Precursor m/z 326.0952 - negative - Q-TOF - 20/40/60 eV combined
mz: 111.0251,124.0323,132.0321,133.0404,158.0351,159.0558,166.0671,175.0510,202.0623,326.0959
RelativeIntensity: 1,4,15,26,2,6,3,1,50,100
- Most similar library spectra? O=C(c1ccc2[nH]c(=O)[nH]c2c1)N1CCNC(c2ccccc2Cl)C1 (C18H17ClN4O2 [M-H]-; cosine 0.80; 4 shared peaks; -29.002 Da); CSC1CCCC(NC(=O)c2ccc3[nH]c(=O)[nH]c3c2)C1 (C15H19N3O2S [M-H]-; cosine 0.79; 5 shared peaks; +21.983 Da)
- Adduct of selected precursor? [M-H]-
- Monoisotopic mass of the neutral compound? 327.1019
- Formula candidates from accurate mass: C17H14FN3O3 (+1.7 ppm), C9H18F5N3O2S (-4.6 ppm), C20H13N3O2 (+5.2 ppm); 58 CHNOPSFCl formulas within 10 ppm
- From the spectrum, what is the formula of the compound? C17H14FN3O3
- Which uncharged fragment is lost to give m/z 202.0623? C7H5FO
- Putative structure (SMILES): O=C(c1ccc2[nH]c(=O)[nH]c2c1)N1CCOc2cccc(F)c2C1
